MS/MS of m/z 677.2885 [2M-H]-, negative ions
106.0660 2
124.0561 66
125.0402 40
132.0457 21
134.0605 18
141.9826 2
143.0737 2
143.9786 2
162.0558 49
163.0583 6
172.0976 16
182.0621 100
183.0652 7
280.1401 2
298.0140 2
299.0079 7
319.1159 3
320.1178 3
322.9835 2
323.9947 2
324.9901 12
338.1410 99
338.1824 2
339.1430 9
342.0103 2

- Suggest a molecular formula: C17H22FNO5
- Determine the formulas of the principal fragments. 338.1410 C17H21FNO5-; 182.0621 C9H9FNO2-; 172.0976 C8H14NO3-; 162.0558 C9H8NO2-; 134.0605 C8H8NO-; 132.0457 C8H6NO-; 124.0561 C7H7FN-
- Can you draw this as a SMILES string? c1cc(F)c(OCC(=O)NCC(C(=O)O)C2CCOCC2)cc1C
- So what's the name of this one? 3-[2-(2-fluoro-5-methylphenoxy)acetamido]-2-(oxan-4-yl)propanoic acid
- Instrument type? Bruker timsTOF Pro 2
- Collision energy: 60 eV
- Collision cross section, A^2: 251.1
